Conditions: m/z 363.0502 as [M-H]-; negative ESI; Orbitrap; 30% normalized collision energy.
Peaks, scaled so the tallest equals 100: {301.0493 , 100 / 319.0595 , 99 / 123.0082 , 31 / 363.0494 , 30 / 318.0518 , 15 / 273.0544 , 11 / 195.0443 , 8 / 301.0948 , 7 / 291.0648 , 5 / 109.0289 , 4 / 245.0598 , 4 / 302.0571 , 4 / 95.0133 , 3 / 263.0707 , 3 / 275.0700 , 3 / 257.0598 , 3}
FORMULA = C20H12O7
NAME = Gallein
SMILES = O=C1OC2(c3ccccc31)c1ccc(O)c(O)c1Oc1c2ccc(O)c1O
